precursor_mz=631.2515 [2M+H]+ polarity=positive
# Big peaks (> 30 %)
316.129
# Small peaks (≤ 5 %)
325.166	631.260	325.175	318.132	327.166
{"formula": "C16H17N3O4", "fragments": "316.129 C16H18N3O4+", "rdbe": "10", "instrument": "Bruker timsTOF Pro 2", "collision_energy": "20 eV", "ccs": "245.2"}
